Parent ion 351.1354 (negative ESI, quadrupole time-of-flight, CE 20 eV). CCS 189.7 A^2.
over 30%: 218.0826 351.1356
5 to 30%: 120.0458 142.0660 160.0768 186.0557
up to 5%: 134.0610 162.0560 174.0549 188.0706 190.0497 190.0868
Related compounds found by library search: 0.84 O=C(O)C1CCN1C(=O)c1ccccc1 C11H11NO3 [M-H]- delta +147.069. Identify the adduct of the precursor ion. [M-H]-. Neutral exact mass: 352.1423. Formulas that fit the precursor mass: C20H20N2O4 (+1.0 ppm), C17H27ClF2OS (-3.5 ppm), C20H20F4O (-6.7 ppm); 76 CHNOPSFCl formulas within 10 ppm. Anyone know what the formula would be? C20H20N2O4. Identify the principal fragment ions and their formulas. 218.0826 C12H12NO3-, 186.0557 C11H8NO2-, 160.0768 C10H10NO-, 142.0660 C10H8N-, 120.0458 C7H6NO-. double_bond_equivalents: 12. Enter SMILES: O=C(Nc1ccc2c(c1)OCCCO2)C1CCN1C(=O)c1ccccc1.
